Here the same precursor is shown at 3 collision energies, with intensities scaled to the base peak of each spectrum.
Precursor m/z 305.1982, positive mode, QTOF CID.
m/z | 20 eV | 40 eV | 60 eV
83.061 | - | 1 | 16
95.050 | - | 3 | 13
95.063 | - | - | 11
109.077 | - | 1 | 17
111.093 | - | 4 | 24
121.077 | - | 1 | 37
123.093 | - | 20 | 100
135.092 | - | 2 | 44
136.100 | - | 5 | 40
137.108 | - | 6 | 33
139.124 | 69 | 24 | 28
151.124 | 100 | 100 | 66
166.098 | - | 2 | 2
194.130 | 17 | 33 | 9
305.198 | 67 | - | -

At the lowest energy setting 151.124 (C9H15N2+) is the base peak; at the highest, 123.093 (C7H11N2+) is.
Q: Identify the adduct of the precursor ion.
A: [M+H]+
Q: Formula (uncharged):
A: C16H24N4O2
Q: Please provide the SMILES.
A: CCc1nn(C)c(CC)c1CNC(=O)NCc1ccoc1C
